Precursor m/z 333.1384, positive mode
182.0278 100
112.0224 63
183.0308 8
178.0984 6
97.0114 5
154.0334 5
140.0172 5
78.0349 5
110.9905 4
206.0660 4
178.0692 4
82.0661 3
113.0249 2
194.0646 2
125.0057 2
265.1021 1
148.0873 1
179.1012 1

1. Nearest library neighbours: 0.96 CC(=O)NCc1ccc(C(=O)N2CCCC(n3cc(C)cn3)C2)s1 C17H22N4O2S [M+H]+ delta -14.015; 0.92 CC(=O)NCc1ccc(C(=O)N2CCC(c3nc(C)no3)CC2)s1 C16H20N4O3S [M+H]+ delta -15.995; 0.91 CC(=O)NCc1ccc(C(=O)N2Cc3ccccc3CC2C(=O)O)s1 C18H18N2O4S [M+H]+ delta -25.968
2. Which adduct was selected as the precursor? [M+H]+
3. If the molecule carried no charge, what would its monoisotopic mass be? 332.1307
4. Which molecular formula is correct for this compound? C16H20N4O2S
5. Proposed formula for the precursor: C16H21N4O2S+
6. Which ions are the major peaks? 182.0278 C8H8NO2S+; 178.0984 C9H12N3O+; 112.0224 C5H6NS+
7. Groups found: amide; piperidine; thiophene; pyrazole
8. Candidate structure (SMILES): C1CCC(n2cccn2)CN1C(=O)c1ccc(CNC(C)=O)s1
9. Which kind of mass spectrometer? Bruker timsTOF Pro 2
10. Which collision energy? 40 eV
11. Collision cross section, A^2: 179.0
